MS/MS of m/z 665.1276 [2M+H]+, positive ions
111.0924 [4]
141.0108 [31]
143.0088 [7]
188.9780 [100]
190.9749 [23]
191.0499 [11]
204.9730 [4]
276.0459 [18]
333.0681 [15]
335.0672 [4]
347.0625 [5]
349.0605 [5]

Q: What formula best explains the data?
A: C13H17ClN2O4S
Q: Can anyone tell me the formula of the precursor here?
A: C26H35Cl2N4O8S2+
Q: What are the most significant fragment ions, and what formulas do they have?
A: 141.0108 C7H6ClO+; 111.0924 C6H11N2+
Q: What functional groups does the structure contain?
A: lactam, methoxy, sulfonamide, benzene ring, aryl chloride
Q: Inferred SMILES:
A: COc1ccc(Cl)c(S(=O)(=O)NC2C(=O)NCC2(C)C)c1
Q: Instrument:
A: Bruker timsTOF Pro 2
Q: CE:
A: 60 eV
Q: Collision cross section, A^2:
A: 234.3
